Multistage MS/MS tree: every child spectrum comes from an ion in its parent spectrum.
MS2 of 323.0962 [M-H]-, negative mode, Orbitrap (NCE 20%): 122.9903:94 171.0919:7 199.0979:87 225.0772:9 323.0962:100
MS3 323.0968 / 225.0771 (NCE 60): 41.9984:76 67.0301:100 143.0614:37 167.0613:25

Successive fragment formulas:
C17H15N4OS-, minus C5H6S gives C12H9N4O-
1. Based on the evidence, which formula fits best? C17H16N4OS
2. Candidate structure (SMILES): CC(=NNC(=O)Cc1cccs1)c1ccc(-n2ccnc2)cc1
